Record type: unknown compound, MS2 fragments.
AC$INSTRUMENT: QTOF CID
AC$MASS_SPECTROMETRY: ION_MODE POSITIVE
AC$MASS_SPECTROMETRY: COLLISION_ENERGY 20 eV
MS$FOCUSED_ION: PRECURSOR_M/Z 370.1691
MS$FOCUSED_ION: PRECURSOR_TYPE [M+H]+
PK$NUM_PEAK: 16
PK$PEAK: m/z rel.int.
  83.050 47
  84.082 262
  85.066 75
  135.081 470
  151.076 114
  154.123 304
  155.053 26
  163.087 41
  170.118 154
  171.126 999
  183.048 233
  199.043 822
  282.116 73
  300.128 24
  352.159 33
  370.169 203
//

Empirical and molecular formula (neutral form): C18H27NO5S
Output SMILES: COc1cc(C)c(S(=O)(=O)N2CC(C)(C)OC3(CCOC3)C2)c(C)c1
